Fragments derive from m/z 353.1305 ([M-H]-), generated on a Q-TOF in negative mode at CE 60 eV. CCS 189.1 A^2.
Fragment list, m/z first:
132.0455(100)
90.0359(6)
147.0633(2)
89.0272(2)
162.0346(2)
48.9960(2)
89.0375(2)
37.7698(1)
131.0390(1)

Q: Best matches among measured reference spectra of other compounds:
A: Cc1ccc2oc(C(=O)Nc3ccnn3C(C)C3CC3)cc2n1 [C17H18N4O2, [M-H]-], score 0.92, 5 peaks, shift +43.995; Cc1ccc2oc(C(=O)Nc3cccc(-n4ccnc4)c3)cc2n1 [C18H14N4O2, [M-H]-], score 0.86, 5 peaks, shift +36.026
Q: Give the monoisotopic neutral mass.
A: 354.1380
Q: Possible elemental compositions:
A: C20H19FN2O3 (-0.5 ppm), C8H19F5N8S (+1.2 ppm), C15H22N4O4S (+4.5 ppm), C18H24FO4P (-5.2 ppm); 76 CHNOPSFCl formulas within 10 ppm
Q: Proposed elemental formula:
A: C20H19FN2O3
Q: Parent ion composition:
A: C20H18FN2O3-
Q: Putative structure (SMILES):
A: c12ccc(C)nc1cc(C(=O)NC1(c3cccc(F)c3)CCOCC1)o2
